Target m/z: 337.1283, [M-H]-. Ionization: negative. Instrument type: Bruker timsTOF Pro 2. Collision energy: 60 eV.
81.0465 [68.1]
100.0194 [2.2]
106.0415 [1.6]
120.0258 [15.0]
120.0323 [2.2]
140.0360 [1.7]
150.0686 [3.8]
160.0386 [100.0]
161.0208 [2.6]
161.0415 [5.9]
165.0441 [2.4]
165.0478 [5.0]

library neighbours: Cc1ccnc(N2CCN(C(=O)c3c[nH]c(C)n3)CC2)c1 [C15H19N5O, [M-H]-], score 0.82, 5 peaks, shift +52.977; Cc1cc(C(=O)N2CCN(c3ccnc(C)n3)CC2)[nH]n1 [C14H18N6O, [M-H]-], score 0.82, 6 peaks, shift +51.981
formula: C16H17F3N4O
smiles: Cc1ncc(C(=O)N2CCN(c3cccc(C(F)(F)F)c3)CC2)[nH]1
